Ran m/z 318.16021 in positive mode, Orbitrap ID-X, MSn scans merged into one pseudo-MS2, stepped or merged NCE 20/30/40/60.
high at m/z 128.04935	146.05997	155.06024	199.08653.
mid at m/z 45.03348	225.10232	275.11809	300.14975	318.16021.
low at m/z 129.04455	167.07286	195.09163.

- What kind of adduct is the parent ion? [M+H]+
- What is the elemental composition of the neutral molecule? C20H19N3O
- Structure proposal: O=C(c1ccc2ccccc2n1)N1CCN(c2ccccc2)CC1
